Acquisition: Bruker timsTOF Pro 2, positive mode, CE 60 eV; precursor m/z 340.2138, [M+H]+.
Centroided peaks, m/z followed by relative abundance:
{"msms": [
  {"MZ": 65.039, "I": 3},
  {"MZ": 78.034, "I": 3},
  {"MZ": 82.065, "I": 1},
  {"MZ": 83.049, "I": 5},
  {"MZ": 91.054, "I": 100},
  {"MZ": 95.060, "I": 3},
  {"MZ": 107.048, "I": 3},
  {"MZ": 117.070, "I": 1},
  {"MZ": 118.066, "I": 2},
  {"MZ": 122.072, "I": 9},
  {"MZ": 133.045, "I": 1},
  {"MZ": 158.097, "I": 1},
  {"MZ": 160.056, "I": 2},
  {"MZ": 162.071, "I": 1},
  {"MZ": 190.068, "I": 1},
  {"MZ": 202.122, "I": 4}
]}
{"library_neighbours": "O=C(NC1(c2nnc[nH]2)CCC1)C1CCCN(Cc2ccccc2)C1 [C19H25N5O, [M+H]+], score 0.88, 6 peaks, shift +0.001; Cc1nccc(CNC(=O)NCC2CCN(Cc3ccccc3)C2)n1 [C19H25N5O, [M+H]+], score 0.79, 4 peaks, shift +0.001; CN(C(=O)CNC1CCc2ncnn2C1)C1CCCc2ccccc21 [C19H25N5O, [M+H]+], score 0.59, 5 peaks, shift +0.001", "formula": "C19H25N5O", "fragments": "122.072 C6H8N3+; 91.054 C7H7+; 83.049 C5H7O+", "diagnostic_ions": "91.054 = benzyl/tropylium", "smiles": "CC1CN(Cc2ccccc2)CC1C(=O)NC1(c2nnc[nH]2)CCC1"}
